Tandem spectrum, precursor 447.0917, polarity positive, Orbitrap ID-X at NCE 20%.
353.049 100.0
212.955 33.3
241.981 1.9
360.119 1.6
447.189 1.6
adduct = [M+H]+
formula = C21H23BrN2O4
fragments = 353.049 C15H18BrN2O3+, 212.955 C8H6BrO2+
groups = amide, methoxy, carbamate, benzene ring, piperidine, aryl bromide
smiles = COc1ccc(Br)c(C(=O)NCC2CCN(C(=O)Oc3ccccc3)CC2)c1
